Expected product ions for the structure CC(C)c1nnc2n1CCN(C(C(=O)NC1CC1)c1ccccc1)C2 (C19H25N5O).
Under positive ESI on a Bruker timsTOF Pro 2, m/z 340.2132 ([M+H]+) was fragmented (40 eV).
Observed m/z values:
strong [over 30%]: m/z 129.071, 146.097, 151.099, 165.114, 166.122
medium [5 to 30%]: m/z 91.055, 124.087, 255.162
